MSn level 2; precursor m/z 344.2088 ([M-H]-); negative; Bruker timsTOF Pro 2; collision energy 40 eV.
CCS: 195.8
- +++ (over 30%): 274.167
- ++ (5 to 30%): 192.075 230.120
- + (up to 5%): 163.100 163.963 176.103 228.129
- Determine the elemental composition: C18H27N5O2
- Structure, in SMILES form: CCCC(=O)N1CCCC(C(=O)Nc2cncnc2N2CCCC2)C1
- Proper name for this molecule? 1-butanoyl-N-[4-(pyrrolidin-1-yl)pyrimidin-5-yl]piperidine-3-carboxamide
